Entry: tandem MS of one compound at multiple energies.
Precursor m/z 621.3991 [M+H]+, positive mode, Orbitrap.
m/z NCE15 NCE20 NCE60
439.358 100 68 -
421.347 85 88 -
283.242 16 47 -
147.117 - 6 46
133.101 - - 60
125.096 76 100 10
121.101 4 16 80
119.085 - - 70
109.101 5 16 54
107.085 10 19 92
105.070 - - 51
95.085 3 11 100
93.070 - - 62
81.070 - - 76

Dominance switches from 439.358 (C30H47O2+) to 95.085 (C7H11+) across the collision energy range.
Question: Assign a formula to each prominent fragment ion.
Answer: 439.358 C30H47O2+, 421.347 C30H45O+, 283.242 C21H31+, 147.117 C11H15+, 133.101 C10H13+, 125.096 C8H13O+, 121.101 C9H13+, 119.085 C9H11+
Question: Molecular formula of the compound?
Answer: C35H56O9
Question: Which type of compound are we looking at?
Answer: Triterpenoids
Question: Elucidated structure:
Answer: C=C(C)C(O)CCC(C)(O)C1(O)CCC2(C)C1C(OC(C)=O)CC1C3(C)CCC(OC(=O)CC(=O)O)C(C)(C)C3CCC12C
Question: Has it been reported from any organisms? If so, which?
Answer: Betula pendula
